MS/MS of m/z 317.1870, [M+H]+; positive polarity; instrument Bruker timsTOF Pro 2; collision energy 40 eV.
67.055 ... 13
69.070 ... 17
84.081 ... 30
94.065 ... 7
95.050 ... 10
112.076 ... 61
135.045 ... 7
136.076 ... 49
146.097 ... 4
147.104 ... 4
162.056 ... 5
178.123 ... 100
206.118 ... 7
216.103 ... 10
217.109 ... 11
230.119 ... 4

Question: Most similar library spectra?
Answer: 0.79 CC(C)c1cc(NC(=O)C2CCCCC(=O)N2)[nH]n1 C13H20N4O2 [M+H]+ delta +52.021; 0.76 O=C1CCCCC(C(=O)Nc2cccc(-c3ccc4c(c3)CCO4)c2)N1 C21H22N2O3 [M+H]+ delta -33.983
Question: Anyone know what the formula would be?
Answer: C18H24N2O3
Question: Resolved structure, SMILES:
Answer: COc1ccc2c(c1)CCCCN2C(=O)C1CCCCC(=O)N1
